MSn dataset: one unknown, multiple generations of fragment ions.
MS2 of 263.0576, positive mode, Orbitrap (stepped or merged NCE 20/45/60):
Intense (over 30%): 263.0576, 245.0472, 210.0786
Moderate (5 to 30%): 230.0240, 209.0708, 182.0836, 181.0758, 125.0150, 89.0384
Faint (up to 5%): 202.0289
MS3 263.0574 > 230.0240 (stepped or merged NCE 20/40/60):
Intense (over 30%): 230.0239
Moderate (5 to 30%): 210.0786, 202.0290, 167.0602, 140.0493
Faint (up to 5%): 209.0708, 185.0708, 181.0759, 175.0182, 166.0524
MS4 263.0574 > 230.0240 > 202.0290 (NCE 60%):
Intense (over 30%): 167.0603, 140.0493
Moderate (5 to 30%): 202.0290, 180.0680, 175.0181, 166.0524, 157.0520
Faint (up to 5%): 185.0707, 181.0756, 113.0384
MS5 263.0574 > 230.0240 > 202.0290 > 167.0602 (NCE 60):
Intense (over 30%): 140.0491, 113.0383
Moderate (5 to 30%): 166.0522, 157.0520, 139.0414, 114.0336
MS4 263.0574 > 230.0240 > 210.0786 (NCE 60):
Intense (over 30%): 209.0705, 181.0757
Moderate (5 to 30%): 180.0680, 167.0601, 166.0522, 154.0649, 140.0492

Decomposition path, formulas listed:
C13H12ClN2O2+ -(CH5O)-> C12H7ClN2O+ -(CO)-> C11H7ClN2+ -(Cl)-> C11H7N2+
{"adduct": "[M+H]+", "formula": "C13H11ClN2O2", "name": "Clonixin", "smiles": "Cc1c(Cl)cccc1Nc1ncccc1C(=O)O"}
